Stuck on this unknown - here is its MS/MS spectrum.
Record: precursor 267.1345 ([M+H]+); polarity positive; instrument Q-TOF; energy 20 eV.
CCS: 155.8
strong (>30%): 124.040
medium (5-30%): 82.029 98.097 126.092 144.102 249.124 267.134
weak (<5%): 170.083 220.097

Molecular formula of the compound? C13H18N2O4. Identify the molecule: 1-(3,5-dimethyl-1,2-oxazole-4-carbonyl)-6-methylpiperidine-3-carboxylic acid. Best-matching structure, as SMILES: Cc1noc(C)c1C(=O)N1CC(C(=O)O)CCC1C.
